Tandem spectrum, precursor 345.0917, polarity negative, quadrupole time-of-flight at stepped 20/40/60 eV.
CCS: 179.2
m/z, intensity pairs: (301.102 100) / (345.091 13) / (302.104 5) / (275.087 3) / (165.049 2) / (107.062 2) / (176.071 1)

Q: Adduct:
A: [M-H]-
Q: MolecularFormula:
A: C17H18N2O4S
Q: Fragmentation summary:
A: 301.102 C16H17N2O2S-, 275.087 C14H15N2O2S-
Q: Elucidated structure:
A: O=C(O)c1csc(CN2CCCC2c2cccc3c2OCCO3)n1
